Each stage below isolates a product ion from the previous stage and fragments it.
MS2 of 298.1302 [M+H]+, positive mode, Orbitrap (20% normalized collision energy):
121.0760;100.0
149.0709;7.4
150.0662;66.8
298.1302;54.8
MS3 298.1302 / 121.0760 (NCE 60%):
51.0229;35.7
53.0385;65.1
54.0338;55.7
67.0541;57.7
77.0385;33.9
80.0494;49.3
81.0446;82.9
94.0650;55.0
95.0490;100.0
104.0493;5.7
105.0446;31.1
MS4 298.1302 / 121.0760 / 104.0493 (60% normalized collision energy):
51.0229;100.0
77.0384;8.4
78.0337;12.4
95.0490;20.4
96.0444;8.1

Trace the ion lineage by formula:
C15H16N5O2+, minus C8H7N3O2 gives C7H9N2+, minus H3N gives C7H6N+
Q: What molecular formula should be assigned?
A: C15H15N5O2
Q: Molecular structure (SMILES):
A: COc1ccc(-c2noc(C3CCc4[nH]ncc4C3)n2)cn1
